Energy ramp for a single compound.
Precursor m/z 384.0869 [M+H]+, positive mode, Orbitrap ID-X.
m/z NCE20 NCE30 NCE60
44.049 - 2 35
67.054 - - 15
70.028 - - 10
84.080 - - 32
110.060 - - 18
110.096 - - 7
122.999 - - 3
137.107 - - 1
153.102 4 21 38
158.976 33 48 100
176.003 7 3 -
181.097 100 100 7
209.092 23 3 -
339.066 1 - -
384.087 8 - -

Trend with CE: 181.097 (C9H13N2O2+) dominant early, 158.976 (C7H5Cl2+) dominant late.
FORMULA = C17H19Cl2N3O3
SMILES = CC(C(=O)NCc1ccc(Cl)cc1Cl)N1C(=O)NC2(CCCC2)C1=O
NAME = N-[(2,4-dichlorophenyl)methyl]-2-{2,4-dioxo-1,3-diazaspiro[4.4]nonan-3-yl}propanamide
